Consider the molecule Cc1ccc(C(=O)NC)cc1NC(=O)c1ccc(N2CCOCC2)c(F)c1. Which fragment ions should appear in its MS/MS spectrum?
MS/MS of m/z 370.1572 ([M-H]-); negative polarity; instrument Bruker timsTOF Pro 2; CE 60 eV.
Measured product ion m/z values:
75.024 15 "C6H3-"; 90.036 8; 91.020 90; 104.051 10 "C7H6N-"; 116.051 55 "C8H6N-"; 130.066 36 "C9H8N-"; 131.037 12 "C8H5NO-"; 132.046 100 "C8H6NO-"; 160.077 17 "C10H10NO-"; 180.084 8 "C10H11FNO-"; 189.065 12 "C10H9N2O2-"; 281.097 18; 287.107 9; 352.146 4 "C20H19FN3O2-"
CCS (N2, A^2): 200.4
